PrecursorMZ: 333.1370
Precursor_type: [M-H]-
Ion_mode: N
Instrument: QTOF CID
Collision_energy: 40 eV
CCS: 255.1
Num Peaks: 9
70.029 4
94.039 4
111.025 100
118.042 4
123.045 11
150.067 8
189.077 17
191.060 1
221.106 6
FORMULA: C16H19FN4O3
SMILES: COC1CC(c2ncn[nH]2)N(C(=O)CCOc2ccc(F)cc2)C1
